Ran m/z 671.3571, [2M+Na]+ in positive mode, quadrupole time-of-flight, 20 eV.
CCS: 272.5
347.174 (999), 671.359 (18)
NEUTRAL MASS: 324.1838
FORMULA: C20H24N2O2
FRAGMENTS: 347.174 C20H24N2NaO2+
